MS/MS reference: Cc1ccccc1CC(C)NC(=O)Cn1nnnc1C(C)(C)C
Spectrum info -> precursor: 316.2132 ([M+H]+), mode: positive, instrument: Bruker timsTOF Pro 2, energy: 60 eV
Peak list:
77.039, 10% [C6H5+] / 79.055, 10% [C6H7+] / 91.055, 6% [C7H7+] / 103.055, 9% [C8H7+] / 105.071, 100% [C8H9+] / 115.055, 6% [C9H7+] / 117.071, 4% [C9H9+] / 121.065, 2% / 128.062, 3% / 129.071, 7% [C10H9+] / 130.078, 6% [C10H10+] / 145.102, 2%
CCS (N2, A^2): 181.1
